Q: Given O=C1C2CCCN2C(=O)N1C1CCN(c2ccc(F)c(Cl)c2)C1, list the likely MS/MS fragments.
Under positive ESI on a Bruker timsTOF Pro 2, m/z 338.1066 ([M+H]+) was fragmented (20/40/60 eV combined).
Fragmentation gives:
s (above 30% of base peak): 338.1085 [C16H18ClFN3O2+] | m (5-30%): 128.9907 [C6H3ClF+]; 156.0018 [C7H4ClFN+]; 158.0176 [C7H6ClFN+]; 196.0334 [C10H8ClFN+]; 198.0486 [C10H10ClFN+]; 241.0548 [C11H11ClFN2O+] | w (below 5%): 135.0488 [C8H6FN+]; 148.0564 [C9H7FN+]; 161.0645 [C10H8FN+]; 162.0721 [C10H9FN+]; 163.0797 [C10H10FN+]; 336.0916
CCS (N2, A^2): 177.0
